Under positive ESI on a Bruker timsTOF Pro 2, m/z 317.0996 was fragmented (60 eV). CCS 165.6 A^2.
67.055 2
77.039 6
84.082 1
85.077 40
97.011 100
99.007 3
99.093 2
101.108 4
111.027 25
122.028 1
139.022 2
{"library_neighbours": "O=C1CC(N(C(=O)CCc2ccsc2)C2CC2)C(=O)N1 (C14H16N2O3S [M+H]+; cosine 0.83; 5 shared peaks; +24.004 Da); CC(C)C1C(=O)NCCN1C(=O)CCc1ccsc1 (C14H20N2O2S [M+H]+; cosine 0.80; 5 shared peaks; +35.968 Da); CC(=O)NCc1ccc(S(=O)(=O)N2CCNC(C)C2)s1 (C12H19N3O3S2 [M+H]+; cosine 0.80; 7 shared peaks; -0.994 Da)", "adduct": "[M+H]+", "neutral_mass": "316.0915", "formula": "C13H20N2O3S2", "rdbe": "5", "groups": "amide; sulfonamide; piperazine; thiophene", "smiles": "CC1CN(C(=O)CCc2ccsc2)CCN1S(C)(=O)=O"}
